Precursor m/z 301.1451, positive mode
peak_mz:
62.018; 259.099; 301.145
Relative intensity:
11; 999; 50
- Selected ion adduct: [M+H]+
- What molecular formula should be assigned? C16H17FN4O
- Any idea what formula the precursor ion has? C16H18FN4O+
- Assigned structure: c1(OC(C)C)nnc(C)c2c(C)n(-c3ccccc3F)nc12
- Instrument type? Orbitrap ID-X
- Which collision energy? NCE 30%
